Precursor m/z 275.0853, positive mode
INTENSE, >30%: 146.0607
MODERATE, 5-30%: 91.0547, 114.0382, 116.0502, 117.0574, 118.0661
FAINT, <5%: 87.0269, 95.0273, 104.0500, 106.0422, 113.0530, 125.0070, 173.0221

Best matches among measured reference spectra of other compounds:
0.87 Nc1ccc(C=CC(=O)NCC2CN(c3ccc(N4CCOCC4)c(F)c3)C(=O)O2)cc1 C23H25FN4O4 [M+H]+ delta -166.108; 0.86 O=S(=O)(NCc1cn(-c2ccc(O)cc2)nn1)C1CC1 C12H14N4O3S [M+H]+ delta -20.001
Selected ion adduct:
[M+H-H2O]+
Possible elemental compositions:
C10H19ClF2O5 (-1.1 ppm), C8H15F3N2O6 (+1.3 ppm), C14H16N2O3S (+1.5 ppm); 47 CHNOPSFCl formulas within 10 ppm
Anyone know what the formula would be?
C14H16N2O3S
Give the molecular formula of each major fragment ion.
146.0607 C9H8NO+, 117.0574 C8H7N+, 91.0547 C7H7+
Translate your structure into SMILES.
c1ccc(O)c(NC(=O)Cn2c(C)c(C)sc2=O)c1C
MS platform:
Bruker timsTOF Pro 2
Collision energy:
40 eV
CCS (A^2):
159.6
